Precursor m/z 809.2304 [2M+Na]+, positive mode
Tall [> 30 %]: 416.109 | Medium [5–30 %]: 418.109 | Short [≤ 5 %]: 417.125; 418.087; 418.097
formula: C18H23N3O3S2
smiles: C=CCn1c(SCC(=O)N2CCOC(C)C2)nc2sc(C)c(C)c2c1=O
instrument: Bruker timsTOF Pro 2
collision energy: 60 eV
ccs: 268.0
